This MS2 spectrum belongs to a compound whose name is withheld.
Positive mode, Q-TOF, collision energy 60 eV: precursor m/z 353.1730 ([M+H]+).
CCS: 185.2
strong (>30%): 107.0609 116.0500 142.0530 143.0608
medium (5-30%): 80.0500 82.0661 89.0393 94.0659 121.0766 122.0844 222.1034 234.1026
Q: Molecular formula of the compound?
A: C18H20N6O2
Q: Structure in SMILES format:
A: COC1CN(C(=O)c2cc(-n3cccc3)ccn2)CC1c1cn(C)nn1
